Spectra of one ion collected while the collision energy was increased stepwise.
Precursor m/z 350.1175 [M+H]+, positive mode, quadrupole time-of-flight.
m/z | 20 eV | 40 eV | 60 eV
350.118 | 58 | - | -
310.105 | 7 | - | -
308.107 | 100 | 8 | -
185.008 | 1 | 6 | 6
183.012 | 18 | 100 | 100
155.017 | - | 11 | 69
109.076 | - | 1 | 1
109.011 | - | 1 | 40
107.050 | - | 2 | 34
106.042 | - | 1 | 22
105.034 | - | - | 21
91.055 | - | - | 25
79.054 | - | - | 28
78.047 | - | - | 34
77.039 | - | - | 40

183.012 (C8H7O3S+) becomes the base peak at high energy, while 308.107 (C14H18N3O3S+) holds that role at low energy.
FRAGMENTS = 308.107 C14H18N3O3S+; 183.012 C8H7O3S+; 155.017 C7H7O2S+; 109.011 C6H5S+; 107.050 C7H7O+; 106.042 C5H4N3+; 105.034 C7H5O+; 79.054 C6H7+
FORMULA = C16H19N3O4S
SMILES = Cc1nc(C2CCCN(C(=O)c3cccc(S(C)(=O)=O)c3)C2)no1
NAME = 1-(3-methanesulfonylbenzoyl)-3-(5-methyl-1,2,4-oxadiazol-3-yl)piperidine
